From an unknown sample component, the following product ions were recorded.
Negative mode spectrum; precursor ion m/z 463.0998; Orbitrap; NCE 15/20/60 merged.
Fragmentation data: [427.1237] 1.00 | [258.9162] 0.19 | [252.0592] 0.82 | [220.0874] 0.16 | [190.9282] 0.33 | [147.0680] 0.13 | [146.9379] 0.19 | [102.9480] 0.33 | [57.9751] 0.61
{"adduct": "[M+Cl]-", "neutral_mass": "428.1307", "precursor_ion": "C24H20ClN4O2S-", "fragments": "427.1237 C24H19N4O2S-; 220.0874 C14H10N3-", "neutral_losses": "ClH (hydrogen chloride) to 427.1237", "formula": "C24H20N4O2S", "rdbe": "17", "groups": "amide; ketone; thioether; benzene ring", "smiles": "CC(=O)Nc1ccc(C(=O)CSc2nnc(-c3ccccc3)n2-c2ccccc2)cc1"}
